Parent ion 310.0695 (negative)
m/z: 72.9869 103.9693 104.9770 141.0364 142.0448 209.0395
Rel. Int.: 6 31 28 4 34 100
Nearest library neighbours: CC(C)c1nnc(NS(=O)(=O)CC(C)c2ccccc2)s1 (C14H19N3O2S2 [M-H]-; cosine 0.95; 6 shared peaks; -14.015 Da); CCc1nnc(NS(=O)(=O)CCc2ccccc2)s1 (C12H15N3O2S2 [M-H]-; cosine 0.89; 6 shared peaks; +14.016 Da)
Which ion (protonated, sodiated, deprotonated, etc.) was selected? [M-H]-
Neutral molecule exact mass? 311.0762
Molecular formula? C13H17N3O2S2
Give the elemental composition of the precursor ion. C13H16N3O2S2-
Determine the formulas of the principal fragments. 142.0448 C5H8N3S-, 141.0364 C7H9OS-
Output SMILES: s1c(NS(=O)(=O)CCc2ccccc2)nnc1C(C)C
Instrument: Bruker timsTOF Pro 2
Which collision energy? 40 eV
CCS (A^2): 174.8
